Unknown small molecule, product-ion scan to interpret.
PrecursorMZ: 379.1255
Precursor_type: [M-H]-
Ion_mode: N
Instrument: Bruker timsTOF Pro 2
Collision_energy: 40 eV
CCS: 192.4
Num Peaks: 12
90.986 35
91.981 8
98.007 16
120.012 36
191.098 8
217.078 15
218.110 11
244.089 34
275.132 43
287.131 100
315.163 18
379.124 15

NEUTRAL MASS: 380.1318
FORMULA: C17H21FN4O3S
GROUPS: amide, sulfonamide, benzene ring, pyrazole, aryl fluoride
SMILES: CCCc1c(NC(=O)CN2CCCS2(=O)=O)cnn1-c1ccc(F)cc1
NAME: 2-(1,1-dioxo-1lambda6,2-thiazolidin-2-yl)-N-[1-(4-fluorophenyl)-5-propyl-1H-pyrazol-4-yl]acetamide
